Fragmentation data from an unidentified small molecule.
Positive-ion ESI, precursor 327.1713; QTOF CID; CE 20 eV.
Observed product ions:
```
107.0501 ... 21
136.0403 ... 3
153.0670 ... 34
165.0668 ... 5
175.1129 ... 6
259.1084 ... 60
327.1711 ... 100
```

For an [M+H]+ ion, the uncharged species has mass 327.1713 - 1.0073 = 326.1640 Da.
Of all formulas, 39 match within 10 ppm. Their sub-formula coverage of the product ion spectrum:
C19H22N2O3 +3.0 ppm, 100%
C14H23ClN6O +5.6 ppm, 100%
C13H23N6O2P +6.2 ppm, 100%
C12H19FN8O2 +7.7 ppm, 100%
Tie-break: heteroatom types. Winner C19H22N2O3 (+3.0 ppm, RDBE 10); runner-up C14H23ClN6O needs more element kinds.
Which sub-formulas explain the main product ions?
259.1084 C14H15N2O3+, loss of C5H8
175.1129 C12H15O+, loss of C7H8N2O2
165.0668 C8H9N2O2+, loss of C11H14O
153.0670 C7H9N2O2+, loss of C12H14O
107.0501 C7H7O+, loss of C12H16N2O2
Putative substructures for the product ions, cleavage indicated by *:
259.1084 *Oc1ccccc1CNC(=O)c1ccn(C)c(=O)c1
175.1129 *Cc1ccccc1OC1CCCC1
165.0668 *CNC(=O)c1ccn(C)c(=O)c1
153.0670 *NC(=O)c1ccn(C)c(=O)c1
This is N-{[2-(cyclopentyloxy)phenyl]methyl}-1-methyl-2-oxo-1,2-dihydropyridine-4-carboxamide (C19H22N2O3): C1CCCC1Oc1ccccc1CNC(=O)c1ccn(C)c(=O)c1
